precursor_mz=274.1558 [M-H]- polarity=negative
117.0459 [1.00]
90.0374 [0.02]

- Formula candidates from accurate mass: C15H21N3O2 (-1.1 ppm), C10H22ClN7 (+2.0 ppm), C11H17N9 (+8.7 ppm); 10 CHNOPSFCl formulas within 10 ppm
- Give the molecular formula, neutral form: C15H21N3O2
- Peak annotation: 117.0459 C7H5N2-
- double_bond_equivalents: 7
- SMILES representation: CCC(CC)(CNCc1cnn2ccccc12)C(=O)O
- Instrument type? Bruker timsTOF Pro 2
- Collision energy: 40 eV
- Collision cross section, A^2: 170.0
